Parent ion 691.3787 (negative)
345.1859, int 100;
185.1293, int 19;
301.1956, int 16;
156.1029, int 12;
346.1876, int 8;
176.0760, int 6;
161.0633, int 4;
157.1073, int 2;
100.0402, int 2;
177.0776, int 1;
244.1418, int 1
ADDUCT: [2M-H]-
FORMULA: C16H30N2O4S
FRAGMENTS: 301.1956 C15H29N2O2S-, 185.1293 C9H17N2O2-, 176.0760 C7H14NO2S-, 161.0633 C7H13O2S-, 156.1029 C8H14NO2-
RDBE: 3
GROUPS: carboxylic acid, tertiary amine, sulfonamide, piperidine
SMILES: CCN(CC(=O)O)C1CCN(S(=O)(=O)CC2CCCCC2)CC1
INSTRUMENT: Bruker timsTOF Pro 2
COLLISION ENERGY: 60 eV
CCS: 258.4
